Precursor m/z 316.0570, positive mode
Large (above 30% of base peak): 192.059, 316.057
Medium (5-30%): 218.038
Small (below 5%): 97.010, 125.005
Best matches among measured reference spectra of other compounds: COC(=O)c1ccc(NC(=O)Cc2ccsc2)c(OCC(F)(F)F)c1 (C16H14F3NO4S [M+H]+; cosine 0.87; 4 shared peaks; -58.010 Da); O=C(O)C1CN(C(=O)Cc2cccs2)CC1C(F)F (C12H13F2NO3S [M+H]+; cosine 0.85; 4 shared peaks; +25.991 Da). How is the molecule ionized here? [M+H]+. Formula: C15H13N3OS2. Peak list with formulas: 218.038 C10H8N3OS+, 192.059 C9H10N3S+, 125.005 C6H5OS+. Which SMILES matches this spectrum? c1(CC(=O)Nc2nnc(Cc3ccccc3)s2)cccs1. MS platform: Orbitrap ID-X. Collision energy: NCE 20%.
